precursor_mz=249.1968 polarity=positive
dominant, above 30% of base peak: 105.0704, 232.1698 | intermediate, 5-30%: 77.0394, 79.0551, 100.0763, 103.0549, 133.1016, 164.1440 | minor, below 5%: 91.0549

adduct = [M+H]+
formula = C15H24N2O
fragments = 232.1698 C15H22NO+; 133.1016 C10H13+; 105.0704 C8H9+; 100.0763 C5H10NO+; 77.0394 C6H5+
diagnostic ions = 77.0394 = phenyl
smiles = Cc1ccc(CC(C)N(C)C(=O)CCCN)cc1
instrument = Bruker timsTOF Pro 2
collision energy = 20/40/60 eV combined
ccs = 157.4
